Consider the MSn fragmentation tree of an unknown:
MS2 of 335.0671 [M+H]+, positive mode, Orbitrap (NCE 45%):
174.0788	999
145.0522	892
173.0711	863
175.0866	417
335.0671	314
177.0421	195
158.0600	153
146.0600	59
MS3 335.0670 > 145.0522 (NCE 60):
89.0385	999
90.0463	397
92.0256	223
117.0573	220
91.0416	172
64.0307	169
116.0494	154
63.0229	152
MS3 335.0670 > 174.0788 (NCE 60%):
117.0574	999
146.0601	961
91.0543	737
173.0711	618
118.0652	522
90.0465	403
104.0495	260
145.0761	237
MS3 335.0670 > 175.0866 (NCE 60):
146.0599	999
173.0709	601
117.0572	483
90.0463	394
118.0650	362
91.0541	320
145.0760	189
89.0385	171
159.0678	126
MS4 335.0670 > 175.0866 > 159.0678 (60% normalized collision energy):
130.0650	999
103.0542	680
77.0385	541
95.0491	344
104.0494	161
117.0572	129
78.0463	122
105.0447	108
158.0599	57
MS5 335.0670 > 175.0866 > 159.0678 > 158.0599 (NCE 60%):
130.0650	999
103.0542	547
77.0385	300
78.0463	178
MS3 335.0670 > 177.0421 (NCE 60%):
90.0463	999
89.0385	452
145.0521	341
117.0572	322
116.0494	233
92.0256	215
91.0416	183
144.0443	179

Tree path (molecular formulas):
C13H14F3N2O3S+ -(C4H7F3NO2S)-> C9H7NO+
C13H14F3N2O3S+ -(C3H4F3O2S)-> C10H10N2O+
C13H14F3N2O3S+ -(C3H3F3O2S)-> C10H11N2O+ -(H2N)-> C10H9NO+ -(H)-> C10H8NO+
Question: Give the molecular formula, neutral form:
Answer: C13H13F3N2O3S
Question: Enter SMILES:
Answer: O=S(=O)(CCC(F)(F)F)NCc1cncc(-c2ccco2)c1
